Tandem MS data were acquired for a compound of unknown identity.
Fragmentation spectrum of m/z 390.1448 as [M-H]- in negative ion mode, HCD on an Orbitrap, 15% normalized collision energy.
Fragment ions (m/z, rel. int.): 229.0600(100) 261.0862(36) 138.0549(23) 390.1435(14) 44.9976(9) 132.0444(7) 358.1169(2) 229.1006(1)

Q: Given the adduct [M-H]-, what is the neutral mass? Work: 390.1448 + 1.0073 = 391.1521 Da.
5 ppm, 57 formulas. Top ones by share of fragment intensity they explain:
C16H22N7O3P -0.2 ppm, 79%
C17H22ClN7O2 -0.7 ppm, 78%
C15H18FN9O3 +1.1 ppm, 79%
C20H23F2N3OS -2.3 ppm, 82%
C22H21N3O4 -2.9 ppm, 100%
m/z 44.9976 -> CHO2- (from C22H21N3O4); no match within C20H23F2N3OS.
Best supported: C22H21N3O4, mass error -2.9 ppm, RDBE 14.
Explaining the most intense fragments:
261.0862 C13H13N2O4-, loss of C9H7N
229.0600 C12H9N2O3-, loss of C10H11NO
132.0444 C8H6NO-, loss of C14H14N2O3
44.9976 CHO2-, loss of C21H19N3O2
Bond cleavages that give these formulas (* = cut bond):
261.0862 *C(NC(=O)CN1Cc2ccccc2C1=O)C(=O)OC
132.0444 *N1Cc2ccccc2C1=O
What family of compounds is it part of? Organic acids and derivatives > Carboxylic acids and derivatives
Note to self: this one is COC(=O)C(Cc1c[nH]c2ccccc12)NC(=O)CN1Cc2ccccc2C1=O, C22H21N3O4.
